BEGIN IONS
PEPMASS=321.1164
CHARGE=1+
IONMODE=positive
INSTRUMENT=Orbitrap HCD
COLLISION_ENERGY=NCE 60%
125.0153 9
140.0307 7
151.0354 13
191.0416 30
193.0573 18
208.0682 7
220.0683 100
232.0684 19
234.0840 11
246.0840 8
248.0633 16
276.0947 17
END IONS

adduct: [M+H]+
formula: C15H14F2N4O2
smiles: NC(=O)C1CN(c2ccc(-c3c(F)cccc3F)nn2)CCO1
